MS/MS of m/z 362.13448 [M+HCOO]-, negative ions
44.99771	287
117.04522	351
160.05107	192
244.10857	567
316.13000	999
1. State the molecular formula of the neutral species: C16H19N3O4
2. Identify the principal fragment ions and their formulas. 316.13000 C16H18N3O4-; 244.10857 C13H14N3O2-; 117.04522 C7H5N2-
3. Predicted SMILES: O=C(O)CCN(CC1CCCO1)C(=O)c1ccc2[nH]ncc2c1
4. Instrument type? Orbitrap ID-X
5. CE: merged NCE 20/60
